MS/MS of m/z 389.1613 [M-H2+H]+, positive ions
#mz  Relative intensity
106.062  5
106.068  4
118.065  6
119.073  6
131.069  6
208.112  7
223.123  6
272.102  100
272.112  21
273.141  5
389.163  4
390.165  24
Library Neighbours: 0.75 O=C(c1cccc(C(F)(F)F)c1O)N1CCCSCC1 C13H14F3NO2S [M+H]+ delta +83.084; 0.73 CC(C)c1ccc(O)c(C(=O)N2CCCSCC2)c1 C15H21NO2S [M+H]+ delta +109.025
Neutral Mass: 390.1692
Formula: C22H22N4O3
Groups: amide, imide, aniline nitrogen, urea, benzene ring
Name: N-{2-[(2,3-dihydro-1H-indol-1-yl)methyl]phenyl}-6,8-dioxo-5,7-diazaspiro[3.4]octane-2-carboxamide
Smiles: O=C1NC(=O)C2(CC(C(=O)Nc3ccccc3CN3CCc4ccccc43)C2)N1
Instrument: Bruker timsTOF Pro 2
Collision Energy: 20 eV
Ccs: 190.4
